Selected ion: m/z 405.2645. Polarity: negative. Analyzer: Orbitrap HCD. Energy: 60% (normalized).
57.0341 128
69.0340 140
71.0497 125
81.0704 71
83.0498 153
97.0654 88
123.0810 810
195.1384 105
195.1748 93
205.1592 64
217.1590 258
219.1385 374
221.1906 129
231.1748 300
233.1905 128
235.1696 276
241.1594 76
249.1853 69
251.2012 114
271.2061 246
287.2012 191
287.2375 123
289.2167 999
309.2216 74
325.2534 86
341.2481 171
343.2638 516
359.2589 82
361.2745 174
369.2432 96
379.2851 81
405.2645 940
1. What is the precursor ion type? [M-H]-
2. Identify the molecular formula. C24H38O5
3. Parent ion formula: C24H37O5-
4. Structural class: Lipids and lipid-like molecules > Steroids and steroid derivatives
5. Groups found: carboxylic acid, ketone, alcohol, steroid-type tetracycle
6. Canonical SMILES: CC(CCC(=O)O)C1CCC2C3C(=O)CC4CC(O)CCC4(C)C3CC(O)C12C
7. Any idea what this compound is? 3alpha,12alpha-Dihydroxy-7-ketocholanic acid
